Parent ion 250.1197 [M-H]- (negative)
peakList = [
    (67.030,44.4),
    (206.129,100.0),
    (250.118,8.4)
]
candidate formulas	C12H17N3O3 (-0.1 ppm), C10H19F2N3S (+0.8 ppm), C7H18ClN7O (+3.3 ppm), C9H18FN3O4 (-4.6 ppm)
formula	C12H17N3O3
smiles	CC(C(=O)N1CCCC1CC(=O)O)n1cccn1
instrument	Orbitrap ID-X, MSn scans merged into one pseudo-MS2
collision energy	merged NCE 20/30/40/60
